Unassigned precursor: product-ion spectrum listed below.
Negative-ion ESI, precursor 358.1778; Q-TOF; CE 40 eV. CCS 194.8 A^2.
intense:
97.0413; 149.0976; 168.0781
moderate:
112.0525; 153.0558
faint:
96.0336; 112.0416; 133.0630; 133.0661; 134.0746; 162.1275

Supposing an [M-H]- ion, M works out to 358.1778 + 1.0073 = 359.1851 Da.
50 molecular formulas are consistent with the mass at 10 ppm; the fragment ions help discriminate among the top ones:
C12H25N9O2S -0.3 ppm, 100%
C19H25N3O4 +1.6 ppm, 100%
C16H26FN3O5 -1.6 ppm, 100%
C14H26ClN7O2 +4.0 ppm, 100%
C13H26N7O3P +4.5 ppm, 100%
Equal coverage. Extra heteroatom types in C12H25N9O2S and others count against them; C19H25N3O4 stands (+1.6 ppm, RDBE 9).
Assign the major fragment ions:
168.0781 C7H10N3O2-, loss of C12H14O2
162.1275 C11H16N-, loss of C8H8N2O4
149.0976 C10H13O-, loss of C9H11N3O3
133.0661 C9H9O-, loss of C10H15N3O3
97.0413 C4H5N2O-, loss of C15H19NO3
Substructure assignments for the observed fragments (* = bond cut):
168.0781 *N(C)CC(=O)Nc1cc(C)on1
149.0976 *Oc1ccc(C(C)(C)C)cc1
97.0413 *Nc1cc(C)on1
Best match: 2-(4-tert-butylphenoxy)-N-methyl-N-{[(5-methyl-1,2-oxazol-3-yl)carbamoyl]methyl}acetamide (C19H25N3O4), SMILES Cc1cc(NC(=O)CN(C)C(=O)COc2ccc(C(C)(C)C)cc2)no1
